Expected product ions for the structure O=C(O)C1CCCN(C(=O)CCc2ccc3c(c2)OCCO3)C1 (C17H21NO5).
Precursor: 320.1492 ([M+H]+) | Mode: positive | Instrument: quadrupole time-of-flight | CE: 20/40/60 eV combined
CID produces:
77.0389 ... 78 "C6H5+" | 84.0812 ... 338 "C5H10N+" | 91.0549 ... 40 "C7H7+" | 93.0701 ... 30 "C7H9+" | 105.0336 ... 42 "C7H5O+" | 112.0761 ... 293 "C6H10NO+" | 121.0651 ... 64 "C8H9O+" | 123.0445 ... 115 "C7H7O2+" | 130.0868 ... 731 "C6H12NO2+" | 131.0495 ... 26 "C9H7O+" | 149.0602 ... 1000 "C9H9O2+" | 163.0757 ... 35 "C10H11O2+" | 191.0704 ... 27 "C11H11O3+" | 302.1391 ... 98 "C17H20NO4+" | 320.1501 ... 530 "C17H22NO5+"
